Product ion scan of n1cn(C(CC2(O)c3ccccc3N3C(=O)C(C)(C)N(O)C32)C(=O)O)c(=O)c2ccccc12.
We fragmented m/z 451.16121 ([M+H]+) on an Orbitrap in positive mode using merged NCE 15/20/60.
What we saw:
major (> 30 %): 129.07001,156.08091 [C11H10N+],197.10738 [C13H13N2+],225.10249 [C14H13N2O+],371.15034 [C22H19N4O2+]
moderate (5–30 %): 56.04955 [C3H6N+],147.05536 [C8H7N2O+],182.08427 [C12H10N2+],185.10773 [C12H13N2+],213.10253 [C13H13N2O+],287.10298 [C15H15N2O4+],373.04487,416.14789 [C23H20N4O4+]
minor (≤ 5 %): 69.03350 [C4H5O+],128.06220,142.06541 [C10H8N+],168.08109 [C12H10N+],183.09201 [C12H11N2+],196.09972 [C13H12N2+],270.09988 [C15H14N2O3+]
